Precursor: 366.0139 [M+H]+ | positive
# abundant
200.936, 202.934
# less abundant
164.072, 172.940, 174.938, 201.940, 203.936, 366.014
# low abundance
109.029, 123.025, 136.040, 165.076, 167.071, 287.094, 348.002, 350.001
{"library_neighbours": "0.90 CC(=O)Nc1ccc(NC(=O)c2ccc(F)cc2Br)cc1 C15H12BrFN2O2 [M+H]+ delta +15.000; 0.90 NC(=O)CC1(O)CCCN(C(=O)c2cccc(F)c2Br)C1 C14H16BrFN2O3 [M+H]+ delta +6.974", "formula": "C16H13BrFNO3", "smiles": "O=C(Nc1ccc2c(c1)OCCCO2)c1cc(F)ccc1Br", "instrument": "Bruker timsTOF Pro 2", "collision_energy": "40 eV", "ccs": "172.4"}
